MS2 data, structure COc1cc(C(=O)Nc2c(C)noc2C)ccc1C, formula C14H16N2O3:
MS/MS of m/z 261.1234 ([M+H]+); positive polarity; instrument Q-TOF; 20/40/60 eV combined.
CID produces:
strong (>30%): 149.061 [C9H9O2+] 91.055 [C7H7+]
medium (5-30%): 121.065 [C8H9O+] 77.039 [C6H5+]
weak (<5%): 197.059 220.119 106.041 [C7H6O+] 219.117 106.049 105.032 [C7H5O+]
